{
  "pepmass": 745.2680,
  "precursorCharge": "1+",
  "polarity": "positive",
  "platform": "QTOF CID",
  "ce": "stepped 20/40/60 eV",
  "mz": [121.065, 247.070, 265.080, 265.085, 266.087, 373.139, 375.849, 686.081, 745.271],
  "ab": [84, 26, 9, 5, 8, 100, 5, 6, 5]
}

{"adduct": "[2M+H]+", "formula": "C19H20N2O6", "diagnostic_ions": "121.065 = methoxybenzyl", "groups": "carboxylic acid; amide; lactam; methoxy; benzene ring; furan", "name": "5-[({1-[(4-methoxyphenyl)methyl]-5-oxopyrrolidin-3-yl}formamido)methyl]furan-2-carboxylic acid", "smiles": "C(NC(=O)C1CC(=O)N(Cc2ccc(OC)cc2)C1)c1ccc(C(=O)O)o1"}
